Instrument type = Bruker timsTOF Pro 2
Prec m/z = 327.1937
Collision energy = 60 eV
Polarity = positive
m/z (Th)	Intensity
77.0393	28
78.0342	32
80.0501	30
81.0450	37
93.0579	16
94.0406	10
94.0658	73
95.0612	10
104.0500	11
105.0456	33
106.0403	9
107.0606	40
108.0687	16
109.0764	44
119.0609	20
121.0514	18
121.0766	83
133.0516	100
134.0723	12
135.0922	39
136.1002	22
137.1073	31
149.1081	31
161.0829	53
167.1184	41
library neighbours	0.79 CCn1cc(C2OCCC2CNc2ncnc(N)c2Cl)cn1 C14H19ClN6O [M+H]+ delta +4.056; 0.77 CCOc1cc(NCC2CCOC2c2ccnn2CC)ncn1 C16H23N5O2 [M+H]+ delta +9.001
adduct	[M+H]+
formula	C17H22N6O
smiles	CCn1cc(C2OCCC2CNc2[nH]nc(C3CC3)c2C#N)cn1
